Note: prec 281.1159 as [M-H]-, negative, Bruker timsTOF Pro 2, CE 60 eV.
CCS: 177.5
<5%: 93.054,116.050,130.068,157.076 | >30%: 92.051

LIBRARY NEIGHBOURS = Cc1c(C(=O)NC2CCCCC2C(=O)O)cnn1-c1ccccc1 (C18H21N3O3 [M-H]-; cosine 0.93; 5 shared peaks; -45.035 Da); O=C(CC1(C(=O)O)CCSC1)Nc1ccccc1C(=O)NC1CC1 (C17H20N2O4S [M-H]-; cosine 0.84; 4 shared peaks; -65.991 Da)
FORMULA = C14H14N6O
PRECURSOR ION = C14H13N6O-
FRAGMENTS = 157.076 C10H9N2-
SMILES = Cc1cc(C(=O)Nc2nncn2C)nn1-c1ccccc1
